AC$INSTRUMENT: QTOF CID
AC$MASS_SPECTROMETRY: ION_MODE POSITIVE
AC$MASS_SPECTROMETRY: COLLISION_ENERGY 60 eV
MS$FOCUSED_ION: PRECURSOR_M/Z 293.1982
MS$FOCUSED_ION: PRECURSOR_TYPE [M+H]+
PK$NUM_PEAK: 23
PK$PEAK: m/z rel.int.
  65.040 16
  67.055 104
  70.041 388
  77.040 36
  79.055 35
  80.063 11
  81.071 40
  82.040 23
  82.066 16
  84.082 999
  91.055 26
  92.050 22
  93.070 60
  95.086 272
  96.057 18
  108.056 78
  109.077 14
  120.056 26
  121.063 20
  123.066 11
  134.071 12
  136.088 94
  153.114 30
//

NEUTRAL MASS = 292.1899
FRAGMENTS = 95.086 C7H11+; 84.082 C5H10N+; 70.041 C2H4N3+
FORMULA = C15H24N4O2
GROUPS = amide, alcohol, piperidine
SMILES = O=C(CC1(O)CCCCC1)N1CCCCC1c1nc[nH]n1
NAME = 2-(1-hydroxycyclohexyl)-1-[2-(1H-1,2,4-triazol-3-yl)piperidin-1-yl]ethan-1-one
